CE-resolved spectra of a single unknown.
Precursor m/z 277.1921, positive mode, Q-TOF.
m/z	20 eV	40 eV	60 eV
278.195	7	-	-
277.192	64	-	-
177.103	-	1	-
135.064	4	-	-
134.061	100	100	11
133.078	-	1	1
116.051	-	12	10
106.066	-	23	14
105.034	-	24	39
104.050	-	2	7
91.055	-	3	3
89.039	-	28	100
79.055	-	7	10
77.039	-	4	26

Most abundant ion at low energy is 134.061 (C8H8NO+); at high energy it is 89.039 (C7H5+).
{"adduct": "[M+H]+", "fragments": "134.061 C8H8NO+; 116.051 C8H6N+; 106.066 C7H8N+; 105.034 C7H5O+; 89.039 C7H5+; 79.055 C6H7+; 77.039 C6H5+", "formula": "C16H24N2O2", "smiles": "CC(C)CC1COCCN1C(=O)c1ccc(CN)cc1"}
